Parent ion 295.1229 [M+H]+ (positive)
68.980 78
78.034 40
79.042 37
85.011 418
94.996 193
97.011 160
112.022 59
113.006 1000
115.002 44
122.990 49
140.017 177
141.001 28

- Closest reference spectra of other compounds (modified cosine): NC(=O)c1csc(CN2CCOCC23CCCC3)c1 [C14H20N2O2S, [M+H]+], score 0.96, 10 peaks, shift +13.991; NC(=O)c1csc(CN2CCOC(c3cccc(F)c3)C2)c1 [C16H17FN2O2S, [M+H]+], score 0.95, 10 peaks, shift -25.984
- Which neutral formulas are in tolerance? C13H18N4O2S (+2.0 ppm), C12H20ClFN2O3 (+3.3 ppm), C10H17ClF2N6 (-5.1 ppm); 31 CHNOPSFCl formulas within 10 ppm
- Neutral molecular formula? C13H18N4O2S
- What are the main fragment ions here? 140.017 C6H6NOS+, 122.990 C6H3OS+, 113.006 C5H5OS+, 112.022 C5H6NS+, 97.011 C5H5S+, 94.996 C5H3S+, 85.011 C4H5S+
- Name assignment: 5-({[5-(2,2-dimethylpropyl)-1,3,4-oxadiazol-2-yl]amino}methyl)thiophene-3-carboxamide
- What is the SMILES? CC(C)(C)Cc1nnc(NCc2cc(C(N)=O)cs2)o1
- Which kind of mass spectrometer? Bruker timsTOF Pro 2
- Collision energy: 60 eV
- CCS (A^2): 173.5
